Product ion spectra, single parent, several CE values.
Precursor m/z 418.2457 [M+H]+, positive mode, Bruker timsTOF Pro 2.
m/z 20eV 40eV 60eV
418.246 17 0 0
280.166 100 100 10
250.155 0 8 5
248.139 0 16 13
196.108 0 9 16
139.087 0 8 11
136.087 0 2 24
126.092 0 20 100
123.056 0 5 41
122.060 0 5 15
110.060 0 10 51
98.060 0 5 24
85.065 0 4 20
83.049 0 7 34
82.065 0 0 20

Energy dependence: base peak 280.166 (C14H22N3O3+) at low CE -> 126.092 (C7H12NO+) at high CE.
For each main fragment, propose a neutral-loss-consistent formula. 280.166 C14H22N3O3+; 248.139 C13H18N3O2+; 196.108 C9H14N3O2+; 139.087 C7H11N2O+; 136.087 C7H10N3+; 126.092 C7H12NO+; 123.056 C6H7N2O+; 122.060 C7H8NO+
Composition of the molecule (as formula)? C21H31N5O4
In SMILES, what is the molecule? COC1(c2nc(C3CCOCC3)no2)CCN(Cc2nc(C3CCCC3)no2)CC1
